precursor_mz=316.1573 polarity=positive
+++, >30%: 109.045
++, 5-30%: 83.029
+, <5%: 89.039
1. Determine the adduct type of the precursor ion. [M+H]+
2. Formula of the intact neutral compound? C16H18FN5O
3. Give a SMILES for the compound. c1cc(F)cc(CNC(=O)Nc2nn(C(C)(C)C)cc2C#N)c1
4. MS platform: Bruker timsTOF Pro 2
5. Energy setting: 60 eV
6. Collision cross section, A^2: 179.5
